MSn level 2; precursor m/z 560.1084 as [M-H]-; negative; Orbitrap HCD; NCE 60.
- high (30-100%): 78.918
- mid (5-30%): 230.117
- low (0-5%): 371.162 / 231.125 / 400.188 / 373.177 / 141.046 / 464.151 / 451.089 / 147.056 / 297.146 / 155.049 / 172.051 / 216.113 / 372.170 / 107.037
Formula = C23H28BrN7O3S
Groups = methoxy; tertiary amine; aniline nitrogen; sulfonamide; benzene ring; piperazine; pyrimidine
Smiles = c1cccc(Nc2nc(Nc3ccc(N4CCN(C)CC4)cc3OC)ncc2Br)c1S(=O)(=O)NC
Name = ALK inhibitor 1
